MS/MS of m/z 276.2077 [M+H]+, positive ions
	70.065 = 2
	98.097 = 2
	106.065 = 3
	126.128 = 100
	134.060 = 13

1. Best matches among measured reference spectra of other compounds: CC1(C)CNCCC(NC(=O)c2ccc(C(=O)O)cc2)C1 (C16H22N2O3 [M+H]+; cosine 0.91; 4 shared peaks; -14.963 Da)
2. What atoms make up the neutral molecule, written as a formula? C16H25N3O
3. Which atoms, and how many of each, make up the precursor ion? C16H26N3O+
4. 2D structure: CN1CCC(CCNCc2cccc(C(N)=O)c2)CC1
5. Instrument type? Bruker timsTOF Pro 2
6. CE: 40 eV
7. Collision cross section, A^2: 161.0
